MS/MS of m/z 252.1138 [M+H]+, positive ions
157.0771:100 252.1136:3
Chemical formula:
C15H13N3O
Which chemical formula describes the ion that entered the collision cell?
C15H14N3O+
Major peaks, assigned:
157.0771 C10H9N2+
Putative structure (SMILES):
n1c(Cn2ccccc2=O)ccn1-c1ccccc1
Structure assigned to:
1-[(1-phenyl-1H-pyrazol-3-yl)methyl]-1,2-dihydropyridin-2-one
Instrument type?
Bruker timsTOF Pro 2
Collision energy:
20 eV
Collision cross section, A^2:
155.0
